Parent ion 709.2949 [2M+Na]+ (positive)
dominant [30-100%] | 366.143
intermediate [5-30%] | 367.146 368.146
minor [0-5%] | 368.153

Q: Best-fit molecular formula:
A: C18H21N3O4
Q: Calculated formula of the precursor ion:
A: C36H42N6NaO8+
Q: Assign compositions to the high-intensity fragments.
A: 366.143 C18H21N3NaO4+
Q: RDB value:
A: 10
Q: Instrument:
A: Bruker timsTOF Pro 2
Q: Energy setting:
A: 20 eV
Q: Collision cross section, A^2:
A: 255.9
